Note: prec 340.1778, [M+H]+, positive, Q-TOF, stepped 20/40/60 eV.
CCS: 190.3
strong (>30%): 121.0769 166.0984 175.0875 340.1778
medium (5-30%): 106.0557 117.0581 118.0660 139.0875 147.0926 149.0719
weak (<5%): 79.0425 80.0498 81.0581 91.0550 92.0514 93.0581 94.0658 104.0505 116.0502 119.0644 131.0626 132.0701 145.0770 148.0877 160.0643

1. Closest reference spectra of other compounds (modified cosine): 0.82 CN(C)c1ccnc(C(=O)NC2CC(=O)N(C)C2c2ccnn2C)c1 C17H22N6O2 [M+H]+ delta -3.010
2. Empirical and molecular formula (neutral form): C18H21N5O2
3. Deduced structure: CN(C)c1ccnc(C(=O)NC2CC(=O)N(C)C2c2cccnc2)c1
